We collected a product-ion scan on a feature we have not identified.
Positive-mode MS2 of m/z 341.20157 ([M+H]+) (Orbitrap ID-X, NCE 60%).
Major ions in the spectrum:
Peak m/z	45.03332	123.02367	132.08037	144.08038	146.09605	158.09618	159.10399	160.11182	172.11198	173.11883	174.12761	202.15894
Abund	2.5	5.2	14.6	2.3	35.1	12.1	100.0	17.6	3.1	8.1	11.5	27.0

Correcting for [M+H]+, the parent compound comes out at 341.20157 - 1.0073 = 340.1943 Da.
Accurate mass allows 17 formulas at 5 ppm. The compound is C21H25FN2O (-2.3 ppm, 10 rings plus double bonds).
Fragment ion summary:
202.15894 C14H20N+, loss of C7H6FNO
174.12761 C12H16N+, loss of C9H10FNO
173.11883 C12H15N+, loss of C9H11FNO
160.11182 C11H14N+, loss of C10H12FNO
159.10399 C11H13N+, loss of C10H13FNO
158.09618 C11H12N+, loss of C10H14FNO
146.09605 C10H12N+, loss of C11H14FNO
132.08037 C9H10N+, loss of C12H16FNO
123.02367 C7H4FO+, loss of C14H22N2
Candidate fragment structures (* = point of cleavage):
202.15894 *CCc1ccc2c(c1)CCCN2CCC
174.12761 *c1ccc2c(c1)CCCN2CCC
173.11883 *c1ccc2c(c1)CCCN2CCC
132.08037 *c1ccc2c(c1)CCCN2*
Everything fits CCCN1CCCc2cc(CCNC(=O)c3ccccc3F)ccc21, a C21H25FN2O molecule.
